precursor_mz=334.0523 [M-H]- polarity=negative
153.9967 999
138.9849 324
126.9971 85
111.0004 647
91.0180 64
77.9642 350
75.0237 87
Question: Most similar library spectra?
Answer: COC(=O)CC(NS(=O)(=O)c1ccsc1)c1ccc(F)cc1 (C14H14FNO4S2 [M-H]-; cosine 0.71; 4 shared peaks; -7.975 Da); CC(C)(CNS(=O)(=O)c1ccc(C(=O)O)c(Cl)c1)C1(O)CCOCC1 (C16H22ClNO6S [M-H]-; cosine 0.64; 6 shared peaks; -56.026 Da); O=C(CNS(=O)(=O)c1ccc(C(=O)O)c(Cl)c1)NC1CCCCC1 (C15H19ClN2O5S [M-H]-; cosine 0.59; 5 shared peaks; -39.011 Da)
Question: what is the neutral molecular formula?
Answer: C13H18ClNO5S
Question: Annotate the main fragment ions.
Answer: 153.9967 C6H4NO2S-; 138.9849 C6H3O2S-; 111.0004 C6H4Cl-; 77.9642 NO2S-; 75.0237 C6H3-
Question: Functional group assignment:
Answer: carboxylic acid, alcohol, sulfonamide, benzene ring, aryl chloride
Question: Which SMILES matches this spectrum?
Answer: CC(C)C(C)(O)CNS(=O)(=O)c1ccc(C(=O)O)c(Cl)c1
Question: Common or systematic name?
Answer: 2-chloro-4-[(2-hydroxy-2,3-dimethylbutyl)sulfamoyl]benzoic acid
Question: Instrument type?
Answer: Bruker timsTOF Pro 2
Question: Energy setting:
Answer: 60 eV
Question: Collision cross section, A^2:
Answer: 177.1
